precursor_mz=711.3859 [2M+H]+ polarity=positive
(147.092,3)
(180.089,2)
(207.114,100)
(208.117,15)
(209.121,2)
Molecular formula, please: C20H25N3O3. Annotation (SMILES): COCC(=O)Nc1ccc(NC(C)C(=O)Nc2cc(C)ccc2C)cc1. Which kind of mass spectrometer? Bruker timsTOF Pro 2. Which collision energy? 60 eV. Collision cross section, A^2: 272.5.
